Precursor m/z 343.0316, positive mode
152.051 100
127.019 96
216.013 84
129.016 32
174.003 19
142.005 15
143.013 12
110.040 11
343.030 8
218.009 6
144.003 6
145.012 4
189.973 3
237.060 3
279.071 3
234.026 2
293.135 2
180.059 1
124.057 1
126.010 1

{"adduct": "[M+H]+", "neutral_mass": "342.0241", "candidate_formulas": "C14H12ClFN2O3S (+0.6 ppm), C9H15ClF4N2OS2 (-2.1 ppm), C12H14ClF2O5P (+2.3 ppm), C12H11N2O8P (-2.9 ppm), C12H17ClFO4PS (-4.2 ppm); 140 CHNOPSFCl formulas within 10 ppm", "formula": "C14H12ClFN2O3S", "smiles": "CC(=O)Nc1cc(S(=O)(=O)Nc2cccc(Cl)c2)ccc1F", "instrument": "Bruker timsTOF Pro 2", "collision_energy": "20 eV", "ccs": "176.7"}
